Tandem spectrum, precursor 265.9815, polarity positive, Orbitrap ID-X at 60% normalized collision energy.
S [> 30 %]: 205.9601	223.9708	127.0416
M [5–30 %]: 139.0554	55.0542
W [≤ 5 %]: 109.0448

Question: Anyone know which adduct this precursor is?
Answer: [M+H]+
Question: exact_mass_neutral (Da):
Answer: 264.9738
Question: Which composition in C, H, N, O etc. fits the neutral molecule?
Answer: C11H8BrNO2
Question: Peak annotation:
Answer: 223.9708 C9H7BrNO+; 205.9601 C9H5BrN+; 127.0416 C9H5N+
Question: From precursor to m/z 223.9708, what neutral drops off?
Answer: C2H2O
Question: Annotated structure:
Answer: COC(=O)c1ccc2c(Br)cccc2n1
